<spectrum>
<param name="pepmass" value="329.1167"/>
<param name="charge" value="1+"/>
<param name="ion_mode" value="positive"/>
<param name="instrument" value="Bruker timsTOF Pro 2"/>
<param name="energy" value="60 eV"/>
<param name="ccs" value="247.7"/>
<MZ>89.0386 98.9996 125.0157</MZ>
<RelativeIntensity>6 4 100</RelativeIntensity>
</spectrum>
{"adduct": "[M+H]+", "neutral_mass": "328.1091", "formula": "C17H17ClN4O", "precursor_ion": "C17H18ClN4O+", "groups": "tertiary amine, benzene ring, pyridine, aryl chloride", "smiles": "CCN(Cc1cccc(Cl)c1)Cc1nc(-c2ccccn2)no1", "name": "[(3-chlorophenyl)methyl](ethyl){[3-(pyridin-2-yl)-1,2,4-oxadiazol-5-yl]methyl}amine"}
